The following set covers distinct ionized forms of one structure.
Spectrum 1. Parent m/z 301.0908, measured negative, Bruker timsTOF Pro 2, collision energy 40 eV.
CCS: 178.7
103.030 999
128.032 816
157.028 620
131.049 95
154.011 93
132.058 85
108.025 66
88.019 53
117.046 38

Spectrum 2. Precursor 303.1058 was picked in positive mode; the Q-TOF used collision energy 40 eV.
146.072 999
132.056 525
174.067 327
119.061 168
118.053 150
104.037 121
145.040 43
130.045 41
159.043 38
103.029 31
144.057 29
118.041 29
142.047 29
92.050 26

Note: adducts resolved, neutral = 302.0981 from 301.0908 as [M-H]-; 302.0985 from 303.1058 as [M+H]+.
{"formula": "C15H12F2N4O", "fragments": "from the [M-H]- precursor, 157.028 C8H3N3O-, 154.011 C7H2F2NO-, 128.032 C6H4F2N-, 108.025 C6H3FN-, 103.030 C6H3N2-", "smiles": "CN(CC(=O)Nc1cc(F)cc(F)c1)c1ccc(C#N)nc1"}
